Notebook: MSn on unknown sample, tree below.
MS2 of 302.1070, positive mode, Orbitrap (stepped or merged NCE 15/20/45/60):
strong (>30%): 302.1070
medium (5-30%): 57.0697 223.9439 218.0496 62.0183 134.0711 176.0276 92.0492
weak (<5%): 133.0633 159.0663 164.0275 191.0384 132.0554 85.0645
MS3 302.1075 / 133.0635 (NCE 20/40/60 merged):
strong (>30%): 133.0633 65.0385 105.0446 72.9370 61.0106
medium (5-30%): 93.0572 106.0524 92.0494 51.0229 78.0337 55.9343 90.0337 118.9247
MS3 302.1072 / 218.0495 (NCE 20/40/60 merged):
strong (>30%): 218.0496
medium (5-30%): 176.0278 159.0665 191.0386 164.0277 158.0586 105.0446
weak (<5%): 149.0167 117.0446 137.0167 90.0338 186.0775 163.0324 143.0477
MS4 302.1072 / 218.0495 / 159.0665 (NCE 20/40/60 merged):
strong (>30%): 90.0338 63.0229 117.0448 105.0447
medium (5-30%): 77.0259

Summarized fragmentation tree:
C14H16N5OS+, minus C5H8O gives C9H8N5S+, minus CHNS gives C8H7N4+
Fragmented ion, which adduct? [M+H]+. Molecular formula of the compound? C14H15N5OS. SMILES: c1cc(NC(=O)CC(C)C)cc(-c2nn3cnnc3s2)c1.
